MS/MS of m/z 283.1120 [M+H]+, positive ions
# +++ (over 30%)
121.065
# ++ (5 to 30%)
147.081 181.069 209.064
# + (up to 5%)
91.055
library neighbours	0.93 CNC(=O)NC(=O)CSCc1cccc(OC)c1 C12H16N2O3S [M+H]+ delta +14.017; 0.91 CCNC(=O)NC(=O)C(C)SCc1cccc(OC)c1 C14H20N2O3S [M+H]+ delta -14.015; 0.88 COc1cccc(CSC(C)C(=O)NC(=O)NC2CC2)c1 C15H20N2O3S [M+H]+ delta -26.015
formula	C13H18N2O3S
fragments	209.064 C11H13O2S+, 181.069 C10H13OS+, 121.065 C8H9O+, 91.055 C7H7+
smiles	CNC(=O)NC(=O)C(C)SCc1cccc(OC)c1
instrument	Bruker timsTOF Pro 2
collision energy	20 eV
ccs	155.5
